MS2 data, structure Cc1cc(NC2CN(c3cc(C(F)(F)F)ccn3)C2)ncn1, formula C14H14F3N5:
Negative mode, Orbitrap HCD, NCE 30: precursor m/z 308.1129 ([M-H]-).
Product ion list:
308.1122 : 17 <C14H13F3N5-> | 288.1061 : 10 <C14H12F2N5-> | 268.0995 : 24 <C14H11FN5-> | 248.0930 : 19 <C14H10N5-> | 187.0479 : 14 <C8H6F3N2-> | 185.0322 : 48 <C8H4F3N2-> | 175.0479 : 36 <C7H6F3N2-> | 167.0418 : 13 <C8H5F2N2-> | 161.0323 : 73 <C6H4F3N2-> | 155.0418 : 18 <C7H5F2N2-> | 146.0212 : 5 <C6H3F3N-> | 134.0716 : 72 <C7H8N3-> | 122.0716 : 25 <C6H8N3-> | 108.0560 : 100 <C5H6N3-> | 95.0608 : 9 <C5H7N2-> | 93.0452 : 11 <C5H5N2->
